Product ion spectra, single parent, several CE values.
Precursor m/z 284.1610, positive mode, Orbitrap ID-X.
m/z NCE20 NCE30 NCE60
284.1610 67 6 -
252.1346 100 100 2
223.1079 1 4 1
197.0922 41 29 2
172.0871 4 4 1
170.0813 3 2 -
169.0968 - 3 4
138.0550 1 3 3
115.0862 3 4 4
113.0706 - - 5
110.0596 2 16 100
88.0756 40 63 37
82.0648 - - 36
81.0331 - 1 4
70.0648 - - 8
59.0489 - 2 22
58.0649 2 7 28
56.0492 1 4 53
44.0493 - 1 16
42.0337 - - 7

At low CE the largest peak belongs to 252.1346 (C12H18N3O3+); by high CE, 110.0596 (C6H8NO+) is largest.
1. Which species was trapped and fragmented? [M+H]+
2. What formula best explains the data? C13H21N3O4
3. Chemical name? 4-[1-(2-methoxyethyl)-5-oxopyrrolidine-3-carbonyl]-1,4-diazepan-2-one
4. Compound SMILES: COCCN1CC(C(=O)N2CCCNC(=O)C2)CC1=O
